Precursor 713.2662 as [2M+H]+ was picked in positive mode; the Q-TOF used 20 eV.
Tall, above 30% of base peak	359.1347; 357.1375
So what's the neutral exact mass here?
356.1292
MolecularFormula:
C20H21ClN2O2
